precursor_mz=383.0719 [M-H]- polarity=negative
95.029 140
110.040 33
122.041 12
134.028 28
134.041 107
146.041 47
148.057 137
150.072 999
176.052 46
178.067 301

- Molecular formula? C16H17FN2O6S
- Main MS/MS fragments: 178.067 C10H9FNO-; 150.072 C9H9FN-; 148.057 C9H7FN-; 134.041 C8H5FN-; 95.029 C6H4F-
- SMILES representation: O=C(O)C1CS(=O)(=O)CCN1C(=O)C1CCN(c2ccc(F)cc2)C1=O
- Which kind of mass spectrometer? Bruker timsTOF Pro 2
- Collision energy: 60 eV
- CCS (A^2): 187.3
